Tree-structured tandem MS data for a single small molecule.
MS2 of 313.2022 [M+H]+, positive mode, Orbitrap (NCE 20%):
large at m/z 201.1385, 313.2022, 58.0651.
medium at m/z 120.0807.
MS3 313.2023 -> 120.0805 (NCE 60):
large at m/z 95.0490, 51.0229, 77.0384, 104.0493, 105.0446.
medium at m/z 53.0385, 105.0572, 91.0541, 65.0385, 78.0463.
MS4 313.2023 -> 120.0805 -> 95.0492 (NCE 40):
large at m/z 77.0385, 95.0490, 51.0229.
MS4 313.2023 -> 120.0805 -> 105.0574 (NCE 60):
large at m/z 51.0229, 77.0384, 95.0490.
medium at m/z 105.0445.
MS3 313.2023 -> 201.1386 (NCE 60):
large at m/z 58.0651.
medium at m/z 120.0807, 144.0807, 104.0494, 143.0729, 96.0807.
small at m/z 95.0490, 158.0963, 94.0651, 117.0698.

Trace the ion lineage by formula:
C18H25N4O+ -(C10H15N3O)-> C8H10N+ -(CH3)-> C7H7N+
C18H25N4O+ -(C5H8N2O)-> C13H17N2+
{"formula": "C18H24N4O", "smiles": "CC(C)c1noc(CN2CC3CN(c4ccccc4)CC3C2)n1"}
